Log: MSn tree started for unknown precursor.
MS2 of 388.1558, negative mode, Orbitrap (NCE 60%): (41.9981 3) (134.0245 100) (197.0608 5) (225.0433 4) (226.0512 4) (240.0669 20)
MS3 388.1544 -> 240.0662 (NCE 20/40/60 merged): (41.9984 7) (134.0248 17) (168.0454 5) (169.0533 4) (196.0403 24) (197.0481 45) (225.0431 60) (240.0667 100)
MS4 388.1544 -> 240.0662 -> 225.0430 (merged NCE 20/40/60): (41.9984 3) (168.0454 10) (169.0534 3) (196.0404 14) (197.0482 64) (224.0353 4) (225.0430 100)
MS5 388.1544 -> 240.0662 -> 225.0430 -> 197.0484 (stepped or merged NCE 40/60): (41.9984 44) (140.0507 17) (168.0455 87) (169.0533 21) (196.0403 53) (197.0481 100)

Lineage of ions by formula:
C24H22NO4- -(C10H12O)-> C14H10NO3- -(CH3)-> C13H7NO3- -(CO)-> C12H7NO2-
Which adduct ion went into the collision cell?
[M-H]-
Formula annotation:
C24H23NO4
What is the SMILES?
CCC(Oc1cccc(NC(=O)c2cccc(OC)c2)c1)C(=O)c1ccccc1
